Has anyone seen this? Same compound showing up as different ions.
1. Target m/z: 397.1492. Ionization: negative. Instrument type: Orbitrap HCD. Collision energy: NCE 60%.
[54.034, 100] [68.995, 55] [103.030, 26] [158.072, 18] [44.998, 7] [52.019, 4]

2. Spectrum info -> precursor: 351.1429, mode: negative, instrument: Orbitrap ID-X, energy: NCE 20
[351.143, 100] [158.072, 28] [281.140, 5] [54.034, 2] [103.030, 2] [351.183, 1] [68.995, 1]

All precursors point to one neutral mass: 352.1510 from 397.1492 as [M+HCOO]-; 352.1502 from 351.1429 as [M-H]-.
Question: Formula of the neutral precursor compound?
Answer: C17H19F3N4O
Question: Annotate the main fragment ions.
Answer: from the [M+HCOO]- precursor, 158.072 C9H8N3-, 68.995 CF3-
Question: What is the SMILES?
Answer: C1CCCCC1(NC(=O)c1cc(-c2cccnc2)nn1C)C(F)(F)F
